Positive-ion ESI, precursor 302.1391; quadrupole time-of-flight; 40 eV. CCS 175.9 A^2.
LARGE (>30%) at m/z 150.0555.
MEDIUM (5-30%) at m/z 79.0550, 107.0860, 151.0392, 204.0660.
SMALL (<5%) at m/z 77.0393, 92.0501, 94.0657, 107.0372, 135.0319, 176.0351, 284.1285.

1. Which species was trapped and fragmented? [M+H]+
2. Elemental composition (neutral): C17H19NO4
3. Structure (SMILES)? COc1cc(NC(=O)C2CC3C=CC2CC3)ccc1C(=O)O
4. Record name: rac-4-[(1R,2R,4R)-bicyclo[2.2.2]oct-5-ene-2-amido]-2-methoxybenzoic acid
